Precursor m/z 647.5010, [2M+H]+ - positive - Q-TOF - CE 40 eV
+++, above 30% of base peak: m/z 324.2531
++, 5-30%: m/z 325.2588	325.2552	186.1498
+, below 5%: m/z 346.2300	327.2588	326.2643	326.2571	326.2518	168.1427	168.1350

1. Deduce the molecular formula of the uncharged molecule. C19H33NO3
2. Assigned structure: CC1CCCCC1CC(=O)N1CC2(CCOCC2)CCC1CO
